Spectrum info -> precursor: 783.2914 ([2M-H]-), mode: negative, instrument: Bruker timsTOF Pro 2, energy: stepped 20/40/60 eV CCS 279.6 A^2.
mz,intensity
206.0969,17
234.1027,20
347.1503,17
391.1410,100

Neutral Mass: 392.1485
Formula: C21H20N4O4
Fragments: 391.1410 C21H19N4O4-, 234.1027 C15H12N3-
Rdbe: 14
Groups: carboxylic acid; amide; benzene ring; morpholine
Name: 4-(1-{[1,1'-biphenyl]-4-yl}-5-methyl-1H-1,2,3-triazole-4-carbonyl)morpholine-3-carboxylic acid
Smiles: Cc1c(C(=O)N2CCOCC2C(=O)O)nnn1-c1ccc(-c2ccccc2)cc1
